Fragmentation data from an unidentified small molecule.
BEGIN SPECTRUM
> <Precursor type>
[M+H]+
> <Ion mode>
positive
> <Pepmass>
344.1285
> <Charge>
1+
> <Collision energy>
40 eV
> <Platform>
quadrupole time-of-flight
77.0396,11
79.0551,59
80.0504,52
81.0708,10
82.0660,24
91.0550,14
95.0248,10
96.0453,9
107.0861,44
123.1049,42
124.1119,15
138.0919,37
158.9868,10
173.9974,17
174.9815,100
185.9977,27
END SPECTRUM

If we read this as [M+H]+, the neutral should be 344.1285 - 1.0073 = 343.1212 Da.
Taking C14H21N3O5S from the 67 candidates at 10 ppm (+3.0 ppm error, RDBE 6).
Top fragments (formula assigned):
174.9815 C4H3N2O4S+, loss of C10H19NO
123.1049 C8H13N+, loss of C6H9N2O5S
107.0861 C8H11+, loss of C6H11N3O5S
80.0504 C5H6N+, loss of C9H16N2O5S
79.0551 C6H7+, loss of C8H15N3O5S
Bond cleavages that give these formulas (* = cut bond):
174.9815 *OC(=O)c1cn[nH]c1S(*)(=O)=O
123.1049 *C1CCC2CCN(*)C1C2
The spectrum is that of ethyl 5-({8-hydroxy-2-azabicyclo[3.3.1]nonan-2-yl}sulfonyl)-1H-pyrazole-4-carboxylate, C14H21N3O5S, SMILES CCOC(=O)c1cn[nH]c1S(=O)(=O)N1CCC2CCC(O)C1C2.
